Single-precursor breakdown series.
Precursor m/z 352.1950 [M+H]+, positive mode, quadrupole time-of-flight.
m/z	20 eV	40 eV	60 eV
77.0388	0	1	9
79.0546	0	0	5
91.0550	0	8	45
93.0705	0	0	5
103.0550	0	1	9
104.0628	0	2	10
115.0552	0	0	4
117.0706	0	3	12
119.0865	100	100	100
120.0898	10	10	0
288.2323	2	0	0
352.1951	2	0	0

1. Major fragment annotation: 119.0865 C9H11+, 117.0706 C9H9+, 104.0628 C8H8+, 91.0550 C7H7+
2. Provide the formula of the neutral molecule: C19H29NO3S
3. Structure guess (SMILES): Cc1ccc(C)c(CS(=O)(=O)C(C)C(=O)NC2CCC(C)CC2)c1
